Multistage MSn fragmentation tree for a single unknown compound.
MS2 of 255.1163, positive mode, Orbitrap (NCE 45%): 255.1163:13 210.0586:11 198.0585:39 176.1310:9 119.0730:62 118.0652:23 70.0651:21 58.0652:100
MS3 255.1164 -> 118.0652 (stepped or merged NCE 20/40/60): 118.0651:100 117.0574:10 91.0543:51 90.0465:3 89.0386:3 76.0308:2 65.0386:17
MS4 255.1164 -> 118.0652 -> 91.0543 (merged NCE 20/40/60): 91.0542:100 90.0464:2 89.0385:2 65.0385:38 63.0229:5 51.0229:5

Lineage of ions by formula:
C12H19N2O2S+ -(C4H11NO2S)-> C8H8N+ -(CHN)-> C7H7+
Adduct	[M+H]+
Formula	C12H18N2O2S
Smiles	CN1CCN(c2ccc(S(C)(=O)=O)cc2)CC1
